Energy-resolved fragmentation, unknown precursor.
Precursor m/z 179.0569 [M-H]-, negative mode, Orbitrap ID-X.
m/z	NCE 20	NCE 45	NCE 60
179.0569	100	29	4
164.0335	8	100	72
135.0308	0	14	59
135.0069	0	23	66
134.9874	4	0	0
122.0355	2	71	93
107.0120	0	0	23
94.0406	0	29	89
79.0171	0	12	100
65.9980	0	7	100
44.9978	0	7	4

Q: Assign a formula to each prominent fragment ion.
164.0335 C6H4N4O2-, 135.0308 C5H3N4O-, 135.0069 C5HN3O2-
Determine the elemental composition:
C7H8N4O2
Q: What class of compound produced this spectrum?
Imidazopyrimidines / Purines and purine derivatives
Natural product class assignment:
Alkaloids; Pseudoalkaloids; Purine alkaloids
Proposed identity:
theophylline
Structural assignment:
Cn1c(=O)c2[nH]cnc2n(C)c1=O
